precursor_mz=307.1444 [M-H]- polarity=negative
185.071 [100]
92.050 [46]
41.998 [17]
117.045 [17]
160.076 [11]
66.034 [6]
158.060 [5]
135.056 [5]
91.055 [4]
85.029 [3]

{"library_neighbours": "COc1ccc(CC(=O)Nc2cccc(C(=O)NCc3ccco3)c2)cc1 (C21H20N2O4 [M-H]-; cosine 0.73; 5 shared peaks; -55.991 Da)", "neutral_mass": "308.1525", "formula": "C19H20N2O2", "precursor_ion": "C19H19N2O2-", "fragments": "185.071 C11H9N2O-, 92.050 C6H6N-, 41.998 CNO-", "diagnostic_ions": "41.998 = cyanate", "smiles": "O=C(NCCc1ccccc1)c1ccccc1NC(=O)C1CC1", "name": "2-[(cyclopropylcarbonyl)amino]-N-(2-phenylethyl)benzamide", "instrument": "Orbitrap ID-X", "collision_energy": "NCE 60"}
